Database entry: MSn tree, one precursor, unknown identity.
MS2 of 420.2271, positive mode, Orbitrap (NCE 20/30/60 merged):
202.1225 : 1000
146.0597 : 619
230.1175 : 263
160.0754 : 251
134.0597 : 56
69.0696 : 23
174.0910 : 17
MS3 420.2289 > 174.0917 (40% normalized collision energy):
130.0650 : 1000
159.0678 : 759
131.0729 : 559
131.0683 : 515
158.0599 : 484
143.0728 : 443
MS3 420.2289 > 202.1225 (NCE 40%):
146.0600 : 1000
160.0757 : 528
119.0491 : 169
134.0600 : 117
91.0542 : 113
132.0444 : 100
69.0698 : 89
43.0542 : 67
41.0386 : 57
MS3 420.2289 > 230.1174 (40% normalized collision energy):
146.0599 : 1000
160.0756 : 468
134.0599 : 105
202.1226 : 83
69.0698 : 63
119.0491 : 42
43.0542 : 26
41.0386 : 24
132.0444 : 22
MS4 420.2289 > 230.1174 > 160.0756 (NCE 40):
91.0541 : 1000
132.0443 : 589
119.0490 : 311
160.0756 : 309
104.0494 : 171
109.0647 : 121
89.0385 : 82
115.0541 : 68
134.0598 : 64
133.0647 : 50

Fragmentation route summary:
C25H30N3O3+ -(C14H18N2O2)-> C11H12NO+
C25H30N3O3+ -(C12H14N2O2)-> C13H16NO+
C25H30N3O3+ -(C11H14N2O)-> C14H16NO2+ -(C4H6O)-> C10H10NO+
Question: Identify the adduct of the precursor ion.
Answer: [M+H]+
Question: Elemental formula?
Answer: C25H29N3O3
Question: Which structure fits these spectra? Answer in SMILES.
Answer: N1(C(CC(C)C)C(=O)NCCc2c[nH]c3ccc(OC)cc23)Cc2ccccc2C1=O
Question: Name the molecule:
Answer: EiM08-27871
